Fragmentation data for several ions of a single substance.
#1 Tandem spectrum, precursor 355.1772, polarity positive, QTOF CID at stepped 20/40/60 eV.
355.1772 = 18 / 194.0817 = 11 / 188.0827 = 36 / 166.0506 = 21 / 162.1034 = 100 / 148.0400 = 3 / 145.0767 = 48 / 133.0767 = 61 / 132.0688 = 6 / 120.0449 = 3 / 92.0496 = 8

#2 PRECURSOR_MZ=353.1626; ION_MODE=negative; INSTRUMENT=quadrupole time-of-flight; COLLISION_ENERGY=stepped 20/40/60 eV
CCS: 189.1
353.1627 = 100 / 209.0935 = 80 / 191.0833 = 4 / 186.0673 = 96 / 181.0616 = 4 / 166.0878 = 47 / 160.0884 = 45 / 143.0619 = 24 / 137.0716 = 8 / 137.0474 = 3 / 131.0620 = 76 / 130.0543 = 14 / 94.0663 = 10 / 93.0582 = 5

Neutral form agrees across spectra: 354.1699 from 355.1772 as [M+H]+, 354.1699 from 353.1626 as [M-H]-.
What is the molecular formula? C19H22N4O3
For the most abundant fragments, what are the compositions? from the [M+H]+ precursor, 188.0827 C10H10N3O+, 166.0506 C8H8NO3+, 162.1034 C9H12N3+, 145.0767 C9H9N2+, 133.0767 C8H9N2+
Enter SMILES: CCOC(=O)c1c(C)[nH]c(C(=O)NCCc2nc3ccccc3[nH]2)c1C
